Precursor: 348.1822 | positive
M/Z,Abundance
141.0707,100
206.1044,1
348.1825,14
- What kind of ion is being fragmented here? [M+H]+
- Chemical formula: C20H21N5O
- PRECURSOR_FORMULA: C20H22N5O+
- Enter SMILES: NC(=O)c1cncc(N2CCN(Cc3cccc4ccccc34)CC2)n1
- Instrument: Bruker timsTOF Pro 2
- Which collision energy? 20 eV
- Collision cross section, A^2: 184.8
